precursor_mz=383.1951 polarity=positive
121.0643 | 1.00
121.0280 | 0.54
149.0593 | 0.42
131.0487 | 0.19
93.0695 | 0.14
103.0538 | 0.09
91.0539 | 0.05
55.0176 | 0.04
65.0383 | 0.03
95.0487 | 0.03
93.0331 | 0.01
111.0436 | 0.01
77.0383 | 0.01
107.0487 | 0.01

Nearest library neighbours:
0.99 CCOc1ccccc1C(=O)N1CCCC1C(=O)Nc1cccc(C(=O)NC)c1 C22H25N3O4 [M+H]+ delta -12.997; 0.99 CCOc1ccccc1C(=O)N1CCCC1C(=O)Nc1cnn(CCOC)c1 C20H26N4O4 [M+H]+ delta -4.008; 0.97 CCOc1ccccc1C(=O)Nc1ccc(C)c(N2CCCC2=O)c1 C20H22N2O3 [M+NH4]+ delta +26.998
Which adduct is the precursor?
[M+H]+
Write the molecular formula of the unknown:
C22H26N2O4
Resolved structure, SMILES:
CCOc1ccccc1C(=O)N1CCCC1C(=O)NCCc1ccc(O)cc1
MS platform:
Orbitrap ID-X
Collision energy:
60% (normalized)
